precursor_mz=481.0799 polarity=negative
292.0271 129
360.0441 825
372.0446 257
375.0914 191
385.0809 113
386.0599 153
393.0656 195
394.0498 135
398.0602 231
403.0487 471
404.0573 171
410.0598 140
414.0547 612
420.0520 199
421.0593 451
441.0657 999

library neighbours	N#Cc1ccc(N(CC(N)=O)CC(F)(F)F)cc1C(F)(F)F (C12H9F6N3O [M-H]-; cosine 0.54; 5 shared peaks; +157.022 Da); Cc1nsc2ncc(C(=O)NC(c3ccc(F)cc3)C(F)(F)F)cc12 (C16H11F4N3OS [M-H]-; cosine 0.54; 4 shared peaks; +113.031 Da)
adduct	[M-H]-
candidate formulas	C17H22Cl2F2N6O2S (+0.4 ppm), C23H14ClF3N6O (+0.4 ppm), C17H21ClF6N2O3S (+1.3 ppm), C15H15FN10O6S (-1.9 ppm); 246 CHNOPSFCl formulas within 5 ppm
formula	C23H14ClF3N6O
fragments	441.0657 C23H11ClFN6O-; 421.0593 C23H10ClN6O-; 394.0498 C22H9ClN5O-; 393.0656 C22H10ClN6-
name	Seletalisib
smiles	c12cccnc1c(NC(c1cc3cccc(Cl)c3nc1-c1ccc[n+]([O-])c1)C(F)(F)F)ncn2
instrument	Orbitrap ID-X
collision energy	NCE 30%
